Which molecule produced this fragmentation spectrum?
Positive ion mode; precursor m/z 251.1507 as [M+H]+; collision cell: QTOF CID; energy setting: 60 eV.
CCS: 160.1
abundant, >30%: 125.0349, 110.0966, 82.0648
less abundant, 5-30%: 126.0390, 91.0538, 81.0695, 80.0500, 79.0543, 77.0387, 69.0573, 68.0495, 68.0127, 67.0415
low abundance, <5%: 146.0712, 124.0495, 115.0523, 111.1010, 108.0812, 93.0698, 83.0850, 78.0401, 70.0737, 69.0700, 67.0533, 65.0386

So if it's [M+H]+, the molecule itself is 251.1507 - 1.0073 = 250.1434 Da.
7 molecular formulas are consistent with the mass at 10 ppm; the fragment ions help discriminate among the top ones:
C12H18N4O2 +1.8 ppm, 96%
C9H19FN4O3 -2.8 ppm, 51%
C10H23N2O3P -4.8 ppm, 51%
C7H19ClN8 +5.2 ppm, 77%
C11H23ClN2O2 -5.5 ppm, 3%
Going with C12H18N4O2 here - most fragments fit it, +1.8 ppm off, RDBE 6.
Can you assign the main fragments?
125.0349 C5H5N2O2+, loss of C7H14N2
110.0966 C7H12N+, loss of C5H7N3O2
82.0648 C5H8N+, loss of C7H11N3O2
81.0695 C6H9+, loss of C6H10N4O2
77.0387 C6H5+, loss of C6H14N4O2
Parts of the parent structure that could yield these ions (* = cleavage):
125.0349 *C(=O)c1cc(O)n(C)n1
110.0966 *C12CCCC1NCC2
The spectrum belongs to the C12H18N4O2 compound Cn1nc(C(=O)NC23CCCC2NCC3)cc1O.
